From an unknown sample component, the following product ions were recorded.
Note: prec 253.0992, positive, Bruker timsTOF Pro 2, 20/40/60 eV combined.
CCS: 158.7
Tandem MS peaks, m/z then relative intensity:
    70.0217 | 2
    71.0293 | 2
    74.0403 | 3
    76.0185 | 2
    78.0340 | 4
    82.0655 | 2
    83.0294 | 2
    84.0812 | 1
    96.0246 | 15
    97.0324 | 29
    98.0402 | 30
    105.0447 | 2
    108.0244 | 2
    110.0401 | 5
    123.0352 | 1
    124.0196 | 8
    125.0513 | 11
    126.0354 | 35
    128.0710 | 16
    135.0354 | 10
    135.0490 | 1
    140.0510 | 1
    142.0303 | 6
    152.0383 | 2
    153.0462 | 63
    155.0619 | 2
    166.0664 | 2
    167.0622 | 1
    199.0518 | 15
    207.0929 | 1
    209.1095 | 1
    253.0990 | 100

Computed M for [M+H]+: 253.0992 - 1.0073 = 252.0919
Accurate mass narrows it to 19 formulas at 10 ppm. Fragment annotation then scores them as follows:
C12H13FN2O3 +3.6 ppm, 100%
C10H10F2N6 -6.3 ppm, 61%
C6H14FN6O2P +7.7 ppm, 94%
C12H13FN2O3 accounts for the largest share of fragment intensity and is selected (+3.6 ppm, RDBE 7).
Sub-formulas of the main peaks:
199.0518 C8H8FN2O3+, loss of C4H6
153.0462 C7H6FN2O+, loss of C5H8O2
135.0354 C7H4FN2+, loss of C5H10O3
128.0710 C6H10NO2+, loss of C6H4FNO
126.0354 C6H5FNO+, loss of C6H9NO2
125.0513 C6H6FN2+, loss of C6H8O3
98.0402 C5H5FN+, loss of C7H9NO3
97.0324 C5H4FN+, loss of C7H10NO3
96.0246 C5H3FN+, loss of C7H11NO3
Proposed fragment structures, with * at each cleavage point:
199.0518 *N(CC(=O)O)C(=O)c1cncc(F)c1
128.0710 *N(CC(=O)O)CC1CC1
126.0354 *C(=O)c1cncc(F)c1
98.0402 *c1cncc(F)c1
Our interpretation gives 2-[N-(cyclopropylmethyl)-1-(5-fluoropyridin-3-yl)formamido]acetic acid (C12H13FN2O3): O=C(O)CN(CC1CC1)C(=O)c1cncc(F)c1
